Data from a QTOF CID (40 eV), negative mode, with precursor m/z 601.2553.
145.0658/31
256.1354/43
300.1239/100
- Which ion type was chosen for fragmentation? [2M-H]-
- Candidate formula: C17H19NO4
- Structure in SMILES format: Cc1cc2cc(C(=O)N3CCCC(C(=O)O)C3)oc2cc1C
- Which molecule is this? 1-(5,6-dimethyl-1-benzofuran-2-carbonyl)piperidine-3-carboxylic acid
